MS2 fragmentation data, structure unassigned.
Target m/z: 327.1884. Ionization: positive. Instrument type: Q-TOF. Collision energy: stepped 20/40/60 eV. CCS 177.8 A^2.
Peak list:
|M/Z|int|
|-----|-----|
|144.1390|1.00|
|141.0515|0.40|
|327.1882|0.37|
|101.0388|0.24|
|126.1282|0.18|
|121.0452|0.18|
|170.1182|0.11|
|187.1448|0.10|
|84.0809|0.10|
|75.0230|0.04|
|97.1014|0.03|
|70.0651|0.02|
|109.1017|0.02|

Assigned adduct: [M+H]+. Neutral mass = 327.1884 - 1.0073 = 326.1811 Da.
Candidate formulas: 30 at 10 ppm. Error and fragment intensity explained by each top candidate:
C12H30N4O2S2 +0.3 ppm, 76%
C12H22N8O3 -1.1 ppm, 76%
C17H24F2N2O2 +1.7 ppm, 100%
C11H26N4O7 +3.0 ppm, 76%
C16H26N2O5 -9.3 ppm, 83%
Under C17H24F2N2O2, m/z 121.0452 reads as C8H6F+; under C16H26N2O5 it has no valid formula.
Note: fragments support C17H24F2N2O2 best. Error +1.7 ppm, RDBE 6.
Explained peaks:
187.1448 C9H19N2O2+, loss of C8H6F2
170.1182 C9H16NO2+, loss of C8H9F2N
144.1390 C8H18NO+, loss of C9H7F2NO
141.0515 C8H7F2+, loss of C9H18N2O2
126.1282 C8H16N+, loss of C9H9F2NO2
121.0452 C8H6F+, loss of C9H19FN2O2
101.0388 C8H5+, loss of C9H20F2N2O2
84.0809 C5H10N+, loss of C12H15F2NO2; tetrahydropyridinium (piperidine type)
75.0230 C6H3+, loss of C11H22F2N2O2
Substructures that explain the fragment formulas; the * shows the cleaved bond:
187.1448 *NC(=O)N1CCC(CC)(CO)CC1
170.1182 *C(=O)N1CCC(CC)(CO)CC1
144.1390 *N1CCC(CC)(CO)CC1
141.0515 *C(C)c1ccc(F)cc1F
Taken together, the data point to N-[(1R)-1-(2,4-difluorophenyl)ethyl]-4-ethyl-4-(hydroxymethyl)piperidine-1-carboxamide (C17H24F2N2O2; CCC1(CO)CCN(C(=O)NC(C)c2ccc(F)cc2F)CC1).
Why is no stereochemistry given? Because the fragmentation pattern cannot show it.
